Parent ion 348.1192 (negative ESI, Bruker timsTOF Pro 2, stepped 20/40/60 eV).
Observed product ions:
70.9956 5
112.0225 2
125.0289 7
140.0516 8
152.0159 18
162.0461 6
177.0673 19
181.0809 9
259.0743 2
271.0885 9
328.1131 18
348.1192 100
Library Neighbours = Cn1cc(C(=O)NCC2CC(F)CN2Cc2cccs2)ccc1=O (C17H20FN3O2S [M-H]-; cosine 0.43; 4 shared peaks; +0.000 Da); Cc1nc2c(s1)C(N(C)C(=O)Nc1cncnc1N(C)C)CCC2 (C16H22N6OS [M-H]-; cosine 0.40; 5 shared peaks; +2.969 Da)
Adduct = [M-H]-
Formula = C17H20FN3O2S
Fragments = 328.1131 C17H18N3O2S-; 181.0809 C9H13N2S-; 177.0673 C9H9N2O2-; 152.0159 C7H3FNO2-; 140.0516 C7H7FNO-; 125.0289 C6H4FNO-
Rdbe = 9
Smiles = COc1cccc(F)c1NC(=O)N(C)C1CCCc2nc(C)sc21
